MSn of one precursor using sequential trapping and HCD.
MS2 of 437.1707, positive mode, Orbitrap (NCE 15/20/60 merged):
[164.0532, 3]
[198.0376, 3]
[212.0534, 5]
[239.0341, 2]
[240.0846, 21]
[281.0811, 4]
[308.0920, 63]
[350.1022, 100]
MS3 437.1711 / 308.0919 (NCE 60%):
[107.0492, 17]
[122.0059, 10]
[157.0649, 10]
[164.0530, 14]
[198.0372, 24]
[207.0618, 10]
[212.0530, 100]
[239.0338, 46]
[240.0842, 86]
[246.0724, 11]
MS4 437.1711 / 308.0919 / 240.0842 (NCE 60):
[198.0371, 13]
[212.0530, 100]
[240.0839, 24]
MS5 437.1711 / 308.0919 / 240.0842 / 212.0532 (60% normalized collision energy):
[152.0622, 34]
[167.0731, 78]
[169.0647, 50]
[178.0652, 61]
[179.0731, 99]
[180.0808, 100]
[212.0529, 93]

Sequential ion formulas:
C22H27F2N2O3S+, minus C6H11NO2 gives C16H16F2NOS+
What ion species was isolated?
[M+H]+
Which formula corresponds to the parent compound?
C22H26F2N2O3S
Identify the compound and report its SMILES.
CC(=O)Nc1sc2c(c1C(c1ccc(OC(F)F)cc1)N1CCOCC1)CCCC2
